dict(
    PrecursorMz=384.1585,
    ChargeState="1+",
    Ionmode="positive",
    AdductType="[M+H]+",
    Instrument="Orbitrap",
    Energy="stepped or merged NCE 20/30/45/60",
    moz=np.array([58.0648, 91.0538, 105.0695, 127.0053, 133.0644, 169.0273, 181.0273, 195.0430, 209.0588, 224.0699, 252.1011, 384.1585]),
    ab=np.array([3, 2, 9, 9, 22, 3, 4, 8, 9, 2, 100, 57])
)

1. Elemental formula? C20H22ClN5O
2. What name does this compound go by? 1-(4-{6-CHLORO-[1,2,4]TRIAZOLO[4,3-A]PYRIDIN-3-YL}-1,4-DIAZEPAN-1-YL)-3-PHENYLPROPAN-1-ONE
3. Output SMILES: O=C(CCc1ccccc1)N1CCCN(c2nnc3ccc(Cl)cn23)CC1
